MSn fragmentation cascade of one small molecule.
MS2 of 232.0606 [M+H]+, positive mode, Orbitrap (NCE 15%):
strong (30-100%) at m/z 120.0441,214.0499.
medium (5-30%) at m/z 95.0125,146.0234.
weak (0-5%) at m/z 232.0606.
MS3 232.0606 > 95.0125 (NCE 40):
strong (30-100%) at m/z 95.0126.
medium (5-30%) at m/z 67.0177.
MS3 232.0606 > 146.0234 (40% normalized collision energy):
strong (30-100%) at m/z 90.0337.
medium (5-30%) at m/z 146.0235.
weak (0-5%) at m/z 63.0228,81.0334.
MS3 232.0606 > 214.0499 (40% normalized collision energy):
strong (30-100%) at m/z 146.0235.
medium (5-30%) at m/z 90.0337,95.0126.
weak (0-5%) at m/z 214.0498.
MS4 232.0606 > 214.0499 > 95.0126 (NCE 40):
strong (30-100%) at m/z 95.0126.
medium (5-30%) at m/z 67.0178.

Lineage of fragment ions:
C12H10NO4+ -(C7H7NO2)-> C5H3O2+
C12H10NO4+ -(C4H6O2)-> C8H4NO2+
C12H10NO4+ -(H2O)-> C12H8NO3+ -(C7H5NO)-> C5H3O2+
Formula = C12H9NO4
Name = 2-(furan-2-amido)benzoic acid
Smiles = O=C(Nc1ccccc1C(=O)O)c1ccco1
